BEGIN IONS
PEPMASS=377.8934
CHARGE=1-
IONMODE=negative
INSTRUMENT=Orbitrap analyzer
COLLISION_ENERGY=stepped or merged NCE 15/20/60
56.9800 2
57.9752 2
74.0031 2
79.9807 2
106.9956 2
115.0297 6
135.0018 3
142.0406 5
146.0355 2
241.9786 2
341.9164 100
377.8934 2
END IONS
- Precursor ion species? [M-H]-
- Best-fit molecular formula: C8H8Cl3N3O4S2
- Give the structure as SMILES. NS(=O)(=O)c1cc(S(N)(=O)=O)c(C(Cl)=C(Cl)Cl)cc1N
- Compound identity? Clorsulon
